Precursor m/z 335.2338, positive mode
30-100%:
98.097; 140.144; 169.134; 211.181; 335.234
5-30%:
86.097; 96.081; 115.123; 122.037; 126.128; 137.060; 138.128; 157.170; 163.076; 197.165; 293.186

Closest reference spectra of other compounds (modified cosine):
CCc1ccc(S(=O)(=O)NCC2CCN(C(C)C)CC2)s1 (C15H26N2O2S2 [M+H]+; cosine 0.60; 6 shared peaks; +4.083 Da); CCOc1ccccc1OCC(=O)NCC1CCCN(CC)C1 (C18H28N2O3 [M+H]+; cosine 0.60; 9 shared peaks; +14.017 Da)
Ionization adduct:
[M+H]+
Molecular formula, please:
C19H30N2O3
Fragmentation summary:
211.181 C12H23N2O+; 197.165 C11H21N2O+; 169.134 C9H17N2O+; 140.144 C9H18N+; 137.060 C8H9O2+; 122.037 C7H6O2+; 115.123 C6H15N2+; 98.097 C6H12N+
Proposed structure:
COc1ccccc1OCCC(=O)NCC1CCCN(C(C)C)C1
Instrument:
Bruker timsTOF Pro 2
CE:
40 eV
Collision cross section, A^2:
172.3
